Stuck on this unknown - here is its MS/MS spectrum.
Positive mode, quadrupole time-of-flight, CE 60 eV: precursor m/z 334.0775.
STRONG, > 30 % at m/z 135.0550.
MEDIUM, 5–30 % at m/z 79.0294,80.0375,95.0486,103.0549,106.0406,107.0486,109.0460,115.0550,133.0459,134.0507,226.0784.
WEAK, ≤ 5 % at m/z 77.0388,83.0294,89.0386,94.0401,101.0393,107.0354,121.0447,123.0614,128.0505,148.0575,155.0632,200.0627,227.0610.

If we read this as [M+H]+, the neutral should be 334.0775 - 1.0073 = 333.0702 Da.
Mass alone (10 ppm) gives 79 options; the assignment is C14H12FN5O2S, error +2.0 ppm, RDBE 11.
Which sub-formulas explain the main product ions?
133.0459 C9H6F+, loss of C5H7N5O2S
109.0460 C7H6F+, loss of C7H7N5O2S; fluorobenzyl
77.0388 C6H5+, loss of C8H8FN5O2S; phenyl
Hit: 4-cyclopropyl-2-fluoro-N-{[1,2,4]triazolo[1,5-a]pyrimidin-2-yl}benzene-1-sulfonamide, C14H12FN5O2S, O=S(=O)(Nc1nc2ncccn2n1)c1ccc(C2CC2)cc1F
